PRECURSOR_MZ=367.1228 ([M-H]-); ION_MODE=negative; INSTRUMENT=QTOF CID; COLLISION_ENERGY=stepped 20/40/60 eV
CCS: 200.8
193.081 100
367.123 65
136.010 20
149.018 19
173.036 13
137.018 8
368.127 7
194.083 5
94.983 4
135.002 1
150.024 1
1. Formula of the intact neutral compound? C19H20N4O2S
2. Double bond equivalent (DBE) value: 12
3. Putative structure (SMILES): Cc1nc2cc(NC(=O)c3cc4c(C)nn(CC(C)C)c4s3)ccc2o1
